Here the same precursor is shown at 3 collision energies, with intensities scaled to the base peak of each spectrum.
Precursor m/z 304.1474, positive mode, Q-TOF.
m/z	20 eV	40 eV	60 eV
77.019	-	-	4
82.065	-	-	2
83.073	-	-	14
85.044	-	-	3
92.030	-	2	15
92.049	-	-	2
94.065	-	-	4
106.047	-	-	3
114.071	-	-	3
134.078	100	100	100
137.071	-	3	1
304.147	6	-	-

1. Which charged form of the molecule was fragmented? [M+H]+
2. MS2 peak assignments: 134.078 C6H10F2N+, 92.030 C3H4F2N+, 83.073 C5H9N+
3. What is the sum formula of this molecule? C13H19F2N3O3
4. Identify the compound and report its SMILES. COC1(c2nnc(CN3CCCC3C(F)F)o2)CCOC1
